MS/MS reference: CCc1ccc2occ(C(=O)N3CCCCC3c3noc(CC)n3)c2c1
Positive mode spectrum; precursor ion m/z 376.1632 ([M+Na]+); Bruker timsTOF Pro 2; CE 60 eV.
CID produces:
[130.040,17](C7H4N3+) [130.044,23] [158.037,13] [173.061,100](C11H9O2+) [175.004,22](C10H2NNaO+)
Ion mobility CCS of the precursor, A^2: 214.5
